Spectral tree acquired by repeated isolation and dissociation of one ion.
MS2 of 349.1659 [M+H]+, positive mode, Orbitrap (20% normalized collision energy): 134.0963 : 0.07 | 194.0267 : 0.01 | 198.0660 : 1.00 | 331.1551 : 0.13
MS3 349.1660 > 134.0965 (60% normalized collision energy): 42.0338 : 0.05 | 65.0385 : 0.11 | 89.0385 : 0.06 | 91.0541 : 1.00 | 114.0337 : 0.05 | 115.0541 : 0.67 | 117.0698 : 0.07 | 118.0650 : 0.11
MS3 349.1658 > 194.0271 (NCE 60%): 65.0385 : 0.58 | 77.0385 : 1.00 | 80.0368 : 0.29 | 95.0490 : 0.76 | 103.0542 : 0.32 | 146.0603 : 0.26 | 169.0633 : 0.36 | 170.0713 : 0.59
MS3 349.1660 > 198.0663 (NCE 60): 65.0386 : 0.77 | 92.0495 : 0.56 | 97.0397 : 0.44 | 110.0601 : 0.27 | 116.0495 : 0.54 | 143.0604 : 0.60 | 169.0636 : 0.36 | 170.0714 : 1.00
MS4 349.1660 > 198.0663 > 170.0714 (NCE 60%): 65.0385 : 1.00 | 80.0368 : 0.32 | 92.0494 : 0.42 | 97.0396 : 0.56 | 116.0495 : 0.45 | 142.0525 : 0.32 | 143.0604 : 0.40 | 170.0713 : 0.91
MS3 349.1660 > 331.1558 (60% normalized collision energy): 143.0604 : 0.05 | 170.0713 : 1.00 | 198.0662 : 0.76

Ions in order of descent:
C20H21N4O2+ -(C11H9N3O2)-> C9H12N+
C20H21N4O2+ -(C9H13NO)-> C11H8N3O+ -(CO)-> C10H8N3+
C20H21N4O2+ -(H2O)-> C20H19N4O+
Question: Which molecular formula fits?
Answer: C20H20N4O2
Question: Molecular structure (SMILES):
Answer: CC(NC(=O)c1ccc(Nc2ncccn2)cc1)C(O)c1ccccc1
